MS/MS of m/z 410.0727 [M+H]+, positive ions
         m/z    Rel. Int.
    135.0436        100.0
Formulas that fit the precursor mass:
C18H19NO6S2 (+0.1 ppm), C11H25ClN3O5PS2 (-1.8 ppm), C15H18Cl2F5NO2 (+4.8 ppm); 116 CHNOPSFCl formulas within 5 ppm
Formula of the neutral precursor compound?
C18H19NO6S2
Give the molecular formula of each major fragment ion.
135.0436 C8H7O2+
Signature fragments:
135.0436 = methylenedioxybenzyl or methoxybenzoyl
Substructures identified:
sulfone, secondary amine, benzene ring
Identify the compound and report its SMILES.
O=S1(=O)CC(NCc2ccc3c(c2)OCO3)C(S(=O)(=O)c2ccccc2)C1
MS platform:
Orbitrap ID-X
Collision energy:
NCE 20
